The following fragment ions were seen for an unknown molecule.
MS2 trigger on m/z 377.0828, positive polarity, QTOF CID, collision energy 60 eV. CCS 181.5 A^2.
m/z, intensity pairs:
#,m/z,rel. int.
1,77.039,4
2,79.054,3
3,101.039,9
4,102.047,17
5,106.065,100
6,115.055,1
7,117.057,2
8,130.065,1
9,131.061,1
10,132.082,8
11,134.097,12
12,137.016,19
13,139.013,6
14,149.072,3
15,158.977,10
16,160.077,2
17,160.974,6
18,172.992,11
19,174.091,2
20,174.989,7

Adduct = [M+H]+
Formula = C19H18Cl2N2O2
Smiles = NC(=O)c1cccc2c1CCCN2C(=O)CCc1cccc(Cl)c1Cl
